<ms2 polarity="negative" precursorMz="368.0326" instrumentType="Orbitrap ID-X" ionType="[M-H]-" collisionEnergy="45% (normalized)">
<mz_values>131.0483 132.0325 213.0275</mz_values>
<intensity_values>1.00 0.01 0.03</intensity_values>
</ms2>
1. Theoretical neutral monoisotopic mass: 369.0395
2. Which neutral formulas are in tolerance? C17H8FN3O6 (+0.4 ppm), C10H16N3O8PS (+0.8 ppm), C11H13ClF5NO5 (-1.0 ppm), C15H10F3N3O3S (+1.0 ppm); 78 CHNOPSFCl formulas within 5 ppm
3. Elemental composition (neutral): C15H10F3N3O3S
4. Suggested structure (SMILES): NS(=O)(=O)c1ccc(-c2noc(-c3ccc(C(F)(F)F)cc3)n2)cc1
